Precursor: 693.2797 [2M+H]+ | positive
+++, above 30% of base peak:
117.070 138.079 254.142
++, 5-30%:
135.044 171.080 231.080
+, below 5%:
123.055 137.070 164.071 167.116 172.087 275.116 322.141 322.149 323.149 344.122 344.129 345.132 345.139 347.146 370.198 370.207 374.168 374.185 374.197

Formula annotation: C18H22N2O3S
What's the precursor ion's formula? C36H45N4O6S2+
Top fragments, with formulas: 138.079 C7H10N2O+; 117.070 C9H9+
Inferred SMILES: CCS(=O)(=O)Nc1ccc(NC2CCc3ccccc32)cc1OC
Which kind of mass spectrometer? Bruker timsTOF Pro 2
Collision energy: 40 eV
Collision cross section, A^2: 252.2
